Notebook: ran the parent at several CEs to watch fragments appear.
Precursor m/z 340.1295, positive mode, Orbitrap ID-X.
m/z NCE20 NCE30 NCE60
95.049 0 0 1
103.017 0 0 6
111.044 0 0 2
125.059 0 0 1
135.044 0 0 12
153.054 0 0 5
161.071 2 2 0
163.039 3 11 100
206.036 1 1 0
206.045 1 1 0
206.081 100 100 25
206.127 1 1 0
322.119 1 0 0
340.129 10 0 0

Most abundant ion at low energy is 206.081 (C11H12NO3+); at high energy it is 163.039 (C9H7O3+).
ADDUCT	[M+H]+
FORMULA	C18H17N3O4
SMILES	COC(=O)c1ccc(C(=O)NCCn2cc(-c3ccco3)cn2)cc1
